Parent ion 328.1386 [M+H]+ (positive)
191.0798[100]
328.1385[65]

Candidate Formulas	C9H22FN7OS2 (+0.6 ppm), C11H26ClN5S2 (-1.5 ppm), C14H16F3N5O (+1.9 ppm), C14H19F2N5S (-4.9 ppm), C19H21NO2S (+6.2 ppm); 39 CHNOPSFCl formulas within 10 ppm
Formula	C14H16F3N5O
Fragments	191.0798 C8H10F3N2+
Smiles	Cc1cnc(C(=O)NC(c2c(C)nn(C)c2C)C(F)(F)F)cn1
Instrument	Bruker timsTOF Pro 2
Collision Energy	20 eV
Ccs	174.9
